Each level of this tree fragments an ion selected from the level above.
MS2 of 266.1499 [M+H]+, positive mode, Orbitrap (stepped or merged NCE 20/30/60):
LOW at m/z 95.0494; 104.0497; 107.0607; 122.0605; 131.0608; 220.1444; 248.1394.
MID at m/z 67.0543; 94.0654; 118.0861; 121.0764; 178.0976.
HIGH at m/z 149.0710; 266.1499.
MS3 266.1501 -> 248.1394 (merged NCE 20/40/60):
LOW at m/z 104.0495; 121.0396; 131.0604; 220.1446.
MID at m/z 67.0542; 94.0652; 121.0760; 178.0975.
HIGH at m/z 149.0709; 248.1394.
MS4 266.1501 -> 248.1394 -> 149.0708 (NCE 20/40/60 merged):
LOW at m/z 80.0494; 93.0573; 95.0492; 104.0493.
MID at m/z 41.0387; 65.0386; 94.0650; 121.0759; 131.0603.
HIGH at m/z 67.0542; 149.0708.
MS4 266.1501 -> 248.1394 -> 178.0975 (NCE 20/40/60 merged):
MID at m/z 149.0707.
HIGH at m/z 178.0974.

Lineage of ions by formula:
C13H20N3O3+ -(H2O)-> C13H18N3O2+ -(C5H9NO)-> C8H9N2O+
C13H20N3O3+ -(H2O)-> C13H18N3O2+ -(C4H6O)-> C9H12N3O+
Which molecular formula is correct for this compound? C13H19N3O3. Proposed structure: CC(C)c1ncncc1C(=O)NCC(C)(C)C(=O)O. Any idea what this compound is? 2,2-dimethyl-3-{[4-(propan-2-yl)pyrimidin-5-yl]formamido}propanoic acid.
